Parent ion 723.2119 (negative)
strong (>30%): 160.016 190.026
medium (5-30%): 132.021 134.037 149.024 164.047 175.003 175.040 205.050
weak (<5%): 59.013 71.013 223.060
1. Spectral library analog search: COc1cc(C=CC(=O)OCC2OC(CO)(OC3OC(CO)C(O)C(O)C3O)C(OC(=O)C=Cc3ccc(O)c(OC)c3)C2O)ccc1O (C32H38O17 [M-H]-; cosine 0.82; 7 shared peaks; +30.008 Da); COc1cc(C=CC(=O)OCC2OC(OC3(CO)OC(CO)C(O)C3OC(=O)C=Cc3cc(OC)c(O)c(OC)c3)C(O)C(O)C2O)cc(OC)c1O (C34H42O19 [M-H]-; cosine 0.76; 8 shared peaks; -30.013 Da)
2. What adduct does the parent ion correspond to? [M-H]-
3. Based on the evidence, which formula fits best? C33H40O18
4. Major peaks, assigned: 205.050 C11H9O4-; 190.026 C10H6O4-; 175.040 C10H7O3-; 175.003 C9H3O4-; 164.047 C9H8O3-; 160.016 C9H4O3-; 149.024 C8H5O3-; 132.021 C8H4O2-
5. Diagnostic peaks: 59.013 = acetate or sugar cross-ring ion
6. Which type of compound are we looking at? Phenylpropanoids and polyketides > Cinnamic acids and derivatives > Hydroxycinnamic acids and derivatives
7. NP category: Shikimates and Phenylpropanoids > Phenylpropanoids (C6-C3) > Cinnamic acids and derivatives
8. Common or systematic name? 1-Sinapoyl-2-feruloylgentiobiose
9. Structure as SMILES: C1(OC(=O)C=Cc2ccc(O)c(OC)c2)C(OC(=O)C=Cc2cc(OC)c(O)c(OC)c2)OC(COC2OC(CO)C(O)C(O)C2O)C(O)C1O
10. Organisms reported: Brassica oleracea
11. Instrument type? Orbitrap ID-X
12. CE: NCE 60%
